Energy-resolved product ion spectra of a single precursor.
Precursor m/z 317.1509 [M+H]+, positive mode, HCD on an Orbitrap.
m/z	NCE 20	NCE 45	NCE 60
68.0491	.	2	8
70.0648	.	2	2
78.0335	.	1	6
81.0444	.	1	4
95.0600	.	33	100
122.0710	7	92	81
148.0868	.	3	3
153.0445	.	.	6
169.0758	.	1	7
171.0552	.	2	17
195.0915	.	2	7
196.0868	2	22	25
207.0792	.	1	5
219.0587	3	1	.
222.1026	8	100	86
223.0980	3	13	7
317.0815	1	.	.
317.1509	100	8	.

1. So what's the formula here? C18H16N6
2. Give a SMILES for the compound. N1(c2ccncn2)CCN(c2nc3ccccc3cc2C#N)CC1
